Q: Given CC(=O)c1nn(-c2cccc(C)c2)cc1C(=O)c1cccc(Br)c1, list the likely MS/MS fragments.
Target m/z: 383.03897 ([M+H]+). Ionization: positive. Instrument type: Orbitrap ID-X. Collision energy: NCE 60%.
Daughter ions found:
43.01787, 70 (C2H3O+); 84.08070, 6; 91.05416, 7 (C7H7+);
109.06481, 5; 118.06508, 21; 130.00540, 18;
130.06512, 7; 157.07602, 4 (C10H9N2+); 158.06000, 4;
172.95973, 11; 182.94405, 29 (C7H4BrO+); 185.07094, 100 (C11H9N2O+);
216.08090, 4; 227.08148, 79 (C13H11N2O2+); 230.09660, 5;
257.10669, 4 (C18H13N2+); 271.08649, 12 (C18H11N2O+); 285.10217, 36 (C19H13N2O+);
286.10971, 6 (C19H14N2O+)
